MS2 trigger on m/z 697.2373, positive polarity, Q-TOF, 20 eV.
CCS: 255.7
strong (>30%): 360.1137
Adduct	[2M+Na]+
Neutral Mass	337.1238
Formula	C16H17F2N3O3
